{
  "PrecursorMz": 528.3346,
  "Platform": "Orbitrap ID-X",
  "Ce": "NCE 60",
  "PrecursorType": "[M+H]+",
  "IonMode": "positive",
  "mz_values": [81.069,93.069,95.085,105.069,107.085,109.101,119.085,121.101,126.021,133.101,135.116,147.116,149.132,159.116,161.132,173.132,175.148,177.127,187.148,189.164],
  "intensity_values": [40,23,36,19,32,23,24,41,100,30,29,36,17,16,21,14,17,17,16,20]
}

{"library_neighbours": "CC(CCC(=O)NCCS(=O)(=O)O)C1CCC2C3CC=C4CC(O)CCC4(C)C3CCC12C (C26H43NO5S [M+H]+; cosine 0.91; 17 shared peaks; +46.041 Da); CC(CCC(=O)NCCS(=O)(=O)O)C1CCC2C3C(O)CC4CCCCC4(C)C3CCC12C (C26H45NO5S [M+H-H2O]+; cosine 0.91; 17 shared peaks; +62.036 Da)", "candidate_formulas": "C28H49NO6S (-1.4 ppm), C23H43FN9O2P (+2.3 ppm), C28H46FNO7 (+2.8 ppm), C26H48F3NO4S (+3.2 ppm), C27H41F4N5O (+4.9 ppm); 56 CHNOPSFCl formulas within 5 ppm", "formula": "C28H49NO6S", "fragments": "147.116 C11H15+, 126.021 C2H8NO3S+, 121.101 C9H13+, 95.085 C7H11+, 81.069 C6H9+", "groups": "amide, alcohol, sulfonic acid, steroid-type tetracycle", "smiles": "CCC1C(O)C2C3CCC(C(C)CCC(=O)NCCS(=O)(=O)O)C3(C)CCC2C2(C)CCC(O)CC12", "name": "Tauro-Obeticholic acid"}
